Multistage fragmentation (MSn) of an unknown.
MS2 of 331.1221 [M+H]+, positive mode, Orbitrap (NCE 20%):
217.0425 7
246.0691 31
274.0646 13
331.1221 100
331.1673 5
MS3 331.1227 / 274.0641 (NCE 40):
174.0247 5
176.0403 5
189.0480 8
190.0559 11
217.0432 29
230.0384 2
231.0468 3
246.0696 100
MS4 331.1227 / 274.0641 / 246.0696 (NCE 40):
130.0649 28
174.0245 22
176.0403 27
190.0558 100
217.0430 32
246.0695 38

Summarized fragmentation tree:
C16H19N4O2S+, minus C3H7N gives C13H12N3O2S+, minus CO gives C12H12N3OS+
{"formula": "C16H18N4O2S", "smiles": "C=CCNC(=O)CNC(=O)c1cccc(-n2ccnc2SC)c1"}
